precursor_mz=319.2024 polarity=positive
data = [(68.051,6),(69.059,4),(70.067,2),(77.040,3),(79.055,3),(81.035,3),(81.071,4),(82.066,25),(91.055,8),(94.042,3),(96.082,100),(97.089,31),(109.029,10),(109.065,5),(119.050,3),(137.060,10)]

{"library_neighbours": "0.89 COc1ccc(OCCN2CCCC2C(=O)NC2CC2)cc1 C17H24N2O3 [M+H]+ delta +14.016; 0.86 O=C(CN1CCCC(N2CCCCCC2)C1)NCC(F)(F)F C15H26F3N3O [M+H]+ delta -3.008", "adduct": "[M+H]+", "formula": "C18H26N2O3", "precursor_ion": "C18H27N2O3+", "fragments": "137.060 C8H9O2+, 109.029 C6H5O2+, 97.089 C6H11N+, 96.082 C6H10N+, 82.066 C5H8N+", "name": "N-cyclopropyl-1-[2-(4-ethoxyphenoxy)ethyl]pyrrolidine-2-carboxamide", "smiles": "CCOc1ccc(OCCN2CCCC2C(=O)NC2CC2)cc1", "instrument": "Bruker timsTOF Pro 2", "collision_energy": "60 eV", "ccs": "182.3"}
